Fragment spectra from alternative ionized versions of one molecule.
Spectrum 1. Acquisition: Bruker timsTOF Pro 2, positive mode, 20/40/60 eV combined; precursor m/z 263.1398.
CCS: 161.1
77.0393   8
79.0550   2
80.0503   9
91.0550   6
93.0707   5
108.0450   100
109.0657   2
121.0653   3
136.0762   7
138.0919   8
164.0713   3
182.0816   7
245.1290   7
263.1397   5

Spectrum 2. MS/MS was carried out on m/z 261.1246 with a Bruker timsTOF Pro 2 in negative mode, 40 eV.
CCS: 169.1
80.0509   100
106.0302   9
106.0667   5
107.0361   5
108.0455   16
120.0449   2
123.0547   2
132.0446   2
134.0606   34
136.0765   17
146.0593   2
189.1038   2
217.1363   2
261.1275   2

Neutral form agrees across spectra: 262.1325 from 263.1398 as [M+H]+, 262.1319 from 261.1246 as [M-H]-.
Formula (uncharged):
C14H18N2O3
Annotate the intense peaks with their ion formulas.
from the [M+H]+ precursor, 245.1290 C14H17N2O2+; 138.0919 C8H12NO+; 108.0450 C6H6NO+; 80.0503 C5H6N+; 77.0393 C6H5+
Deduced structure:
Cn1cccc1C(=O)N1CCC2(CC1)CC2C(=O)O
